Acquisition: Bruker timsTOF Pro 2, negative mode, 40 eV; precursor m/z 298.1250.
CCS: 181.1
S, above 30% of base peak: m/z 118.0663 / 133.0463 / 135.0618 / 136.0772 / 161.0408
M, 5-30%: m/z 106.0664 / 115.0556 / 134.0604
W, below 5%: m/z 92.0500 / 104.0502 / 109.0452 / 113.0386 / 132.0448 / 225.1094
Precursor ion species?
[M-H]-
What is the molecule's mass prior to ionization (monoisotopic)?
299.1322
Which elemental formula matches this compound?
C18H18FNO2
Structure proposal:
O=C(Nc1ccc(CCO)cc1)C1CC1c1cccc(F)c1
Name:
2-(3-fluorophenyl)-N-[4-(2-hydroxyethyl)phenyl]cyclopropane-1-carboxamide
